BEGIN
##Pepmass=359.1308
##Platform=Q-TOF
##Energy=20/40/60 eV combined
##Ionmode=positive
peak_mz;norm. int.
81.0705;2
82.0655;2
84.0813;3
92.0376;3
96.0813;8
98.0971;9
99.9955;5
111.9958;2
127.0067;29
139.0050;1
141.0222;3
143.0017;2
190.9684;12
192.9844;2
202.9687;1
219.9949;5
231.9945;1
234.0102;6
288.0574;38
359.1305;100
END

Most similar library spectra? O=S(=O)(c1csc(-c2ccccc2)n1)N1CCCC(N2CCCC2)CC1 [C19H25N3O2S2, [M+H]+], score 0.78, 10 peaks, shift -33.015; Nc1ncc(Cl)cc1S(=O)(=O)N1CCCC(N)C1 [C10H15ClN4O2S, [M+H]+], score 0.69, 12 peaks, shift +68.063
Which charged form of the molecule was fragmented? [M+H]+
Give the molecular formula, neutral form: C15H23ClN4O2S
Ion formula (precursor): C15H24ClN4O2S+
Substructure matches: tertiary amine, sulfonamide, pyridine, pyrrolidine, aryl chloride
What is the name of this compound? 5-chloro-3-{[3-(pyrrolidin-1-yl)azepan-1-yl]sulfonyl}pyridin-2-amine
Translate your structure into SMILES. N1(S(=O)(=O)c2cc(Cl)cnc2N)CCCCC(N2CCCC2)C1
